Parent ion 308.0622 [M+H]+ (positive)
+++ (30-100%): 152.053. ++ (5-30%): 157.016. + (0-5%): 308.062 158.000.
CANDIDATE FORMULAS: C14H14ClN3OS (+1.0 ppm), C7H5F4N9O (-1.3 ppm), C10H17Cl2F2NO3 (-1.4 ppm), C13H14N3O2PS (+1.6 ppm), C10H15FN3O3PS (-2.1 ppm); 31 CHNOPSFCl formulas within 5 ppm
FORMULA: C14H14ClN3OS
FRAGMENTS: 157.016 C6H6ClN2O+; 152.053 C8H10NS+
SMILES: O=C(NC1(c2nccs2)CCCC1)c1ncccc1Cl
INSTRUMENT: Orbitrap ID-X
COLLISION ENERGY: 20% (normalized)
